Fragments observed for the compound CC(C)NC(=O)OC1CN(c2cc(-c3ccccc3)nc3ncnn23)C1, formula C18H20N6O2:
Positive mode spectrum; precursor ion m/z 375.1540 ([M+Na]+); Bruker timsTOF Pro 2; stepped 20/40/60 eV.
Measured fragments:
    109.041,4
    234.071,2
    251.081,2
    272.092,4
    273.094,3
    290.099,22
    291.107,3
    375.155,100
Collision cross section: 206.2
